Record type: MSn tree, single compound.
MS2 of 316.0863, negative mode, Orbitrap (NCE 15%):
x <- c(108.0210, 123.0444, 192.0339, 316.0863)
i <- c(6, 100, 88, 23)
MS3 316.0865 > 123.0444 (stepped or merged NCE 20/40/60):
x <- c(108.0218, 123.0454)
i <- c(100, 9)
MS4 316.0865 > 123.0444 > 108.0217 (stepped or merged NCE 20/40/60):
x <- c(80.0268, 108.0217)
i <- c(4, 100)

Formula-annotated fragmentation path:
C14H14N5O2S- -(C7H7N5S)-> C7H7O2- -(CH3)-> C6H4O2-
1. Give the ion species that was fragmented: [M-H]-
2. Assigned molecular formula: C14H15N5O2S
3. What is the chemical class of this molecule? Imidazopyrimidines
4. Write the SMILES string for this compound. COc1ccccc1OCCSc1nc2ncnc(N)c2[nH]1
